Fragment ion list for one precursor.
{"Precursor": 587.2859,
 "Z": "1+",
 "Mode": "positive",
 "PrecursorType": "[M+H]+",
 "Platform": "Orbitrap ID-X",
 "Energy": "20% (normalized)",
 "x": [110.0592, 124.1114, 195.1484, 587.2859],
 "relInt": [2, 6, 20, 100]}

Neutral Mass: 586.2791
Formula: C33H38N4O6
Rdbe: 17
Smiles: CCc1c2c(nc3ccc(OC(=O)N4CCC(N5CCCCC5)CC4)cc13)-c1cc3c(c(=O)n1C2)COC(=O)C3(O)CC
Name: irinotecan
Reported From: Taiwanofungus camphoratus, Glycyrrhiza glabra
